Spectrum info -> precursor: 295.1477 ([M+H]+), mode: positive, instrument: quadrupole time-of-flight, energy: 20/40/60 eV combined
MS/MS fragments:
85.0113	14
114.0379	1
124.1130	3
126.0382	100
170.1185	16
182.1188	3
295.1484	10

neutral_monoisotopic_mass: 294.1402
Which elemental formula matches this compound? C15H22N2O2S
Main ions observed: 170.1185 C9H16NO2+, 126.0382 C6H8NS+
Elucidated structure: Cc1nc(C)c(CN2C(C(=O)O)CC3CCCCC32)s1
